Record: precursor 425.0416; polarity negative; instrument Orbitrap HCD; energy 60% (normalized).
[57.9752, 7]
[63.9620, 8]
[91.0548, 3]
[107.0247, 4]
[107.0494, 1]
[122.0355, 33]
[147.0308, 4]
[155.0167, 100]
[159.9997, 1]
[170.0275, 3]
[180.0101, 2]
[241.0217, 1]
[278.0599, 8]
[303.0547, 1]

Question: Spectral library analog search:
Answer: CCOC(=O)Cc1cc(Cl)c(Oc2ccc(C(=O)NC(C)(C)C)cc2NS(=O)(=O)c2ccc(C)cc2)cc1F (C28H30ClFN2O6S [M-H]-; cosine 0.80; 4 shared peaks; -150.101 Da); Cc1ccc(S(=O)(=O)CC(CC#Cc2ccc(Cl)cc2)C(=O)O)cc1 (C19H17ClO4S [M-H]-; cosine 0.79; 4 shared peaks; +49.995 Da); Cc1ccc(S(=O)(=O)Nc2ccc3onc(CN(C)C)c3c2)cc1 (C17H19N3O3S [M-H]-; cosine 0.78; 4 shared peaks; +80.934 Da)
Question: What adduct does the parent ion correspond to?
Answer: [M-H]-
Question: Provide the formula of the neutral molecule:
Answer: C16H18N4O4S3
Question: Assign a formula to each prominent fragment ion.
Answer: 155.0167 C7H7O2S-, 107.0247 C5H3N2O-, 63.9620 O2S-
Question: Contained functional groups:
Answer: amide; lactam; sulfonamide; thioether; benzene ring
Question: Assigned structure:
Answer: CCSc1nnc(NC(=O)C2CCC(=O)N2S(=O)(=O)c2ccc(C)cc2)s1
Question: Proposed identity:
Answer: N-[5-(ETHYLSULFANYL)-1,3,4-THIADIAZOL-2-YL]-1-(4-METHYLBENZENESULFONYL)-5-OXOPYRROLIDINE-2-CARBOXAMIDE
